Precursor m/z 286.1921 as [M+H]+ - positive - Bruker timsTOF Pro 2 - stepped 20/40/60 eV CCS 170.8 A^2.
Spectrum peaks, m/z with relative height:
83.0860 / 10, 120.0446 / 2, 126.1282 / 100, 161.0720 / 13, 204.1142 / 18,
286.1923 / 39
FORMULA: C17H23N3O
FRAGMENTS: 204.1142 C11H14N3O+, 161.0720 C9H9N2O+, 126.1282 C8H16N+, 83.0860 C6H11+
SMILES: CC(C1CCC1)N(C)Cc1nc2ccccc2c(=O)n1C
NAME: 2-{[(1-cyclobutylethyl)(methyl)amino]methyl}-3-methyl-3,4-dihydroquinazolin-4-one
